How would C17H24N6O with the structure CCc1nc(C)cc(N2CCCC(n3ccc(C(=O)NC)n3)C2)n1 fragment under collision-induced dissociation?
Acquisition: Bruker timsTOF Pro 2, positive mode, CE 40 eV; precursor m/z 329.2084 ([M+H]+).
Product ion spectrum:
m/z (Th)	rel. int.	assignment
150.103	0.12	C8H12N3+
176.119	0.36	C10H14N3+
204.150	1.00	C12H18N3+
329.209	0.09	C17H25N6O+
